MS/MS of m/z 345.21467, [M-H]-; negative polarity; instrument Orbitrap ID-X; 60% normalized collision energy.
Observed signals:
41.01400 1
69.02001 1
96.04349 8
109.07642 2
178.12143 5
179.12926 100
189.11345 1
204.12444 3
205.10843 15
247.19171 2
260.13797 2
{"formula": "C16H26N8O", "smiles": "CCC(C)C(C(=O)Nc1n[nH]c(CCC2CCCC2)n1)n1cnnn1"}
